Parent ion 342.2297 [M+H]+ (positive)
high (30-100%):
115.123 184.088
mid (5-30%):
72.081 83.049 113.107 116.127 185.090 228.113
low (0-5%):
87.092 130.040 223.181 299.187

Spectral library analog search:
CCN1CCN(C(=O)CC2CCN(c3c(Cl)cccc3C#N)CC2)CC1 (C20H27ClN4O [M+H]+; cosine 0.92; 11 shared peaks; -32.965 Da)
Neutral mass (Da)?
341.2216
Identify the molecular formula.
C19H27N5O
Interpreted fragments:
228.113 C13H14N3O+; 223.181 C13H23N2O+; 184.088 C11H10N3+; 115.123 C6H15N2+; 113.107 C6H13N2+; 87.092 C4H11N2+; 83.049 C5H7O+; 72.081 C4H10N+
Double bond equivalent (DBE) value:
9
Putative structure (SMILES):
CCN1CCN(C(=O)CC2CCN(c3ccc(C#N)nc3)CC2)CC1
MS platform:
Bruker timsTOF Pro 2
Collision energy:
40 eV
CCS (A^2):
175.1
